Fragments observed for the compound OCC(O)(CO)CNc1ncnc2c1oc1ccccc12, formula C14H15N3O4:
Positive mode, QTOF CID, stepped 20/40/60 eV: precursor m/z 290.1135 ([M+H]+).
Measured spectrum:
- above 30% of base peak: 290.1152 [C14H16N3O4+]
- 5-30%: 132.0456 169.0409 [C10H5N2O+] 171.0563 [C10H7N2O+] 185.0710 186.0672 [C10H8N3O+] 198.0672 [C11H8N3O+] 212.0826 [C12H10N3O+] 224.0827 [C13H10N3O+] 242.0934 [C13H12N3O2+]
- below 5%: 159.0563
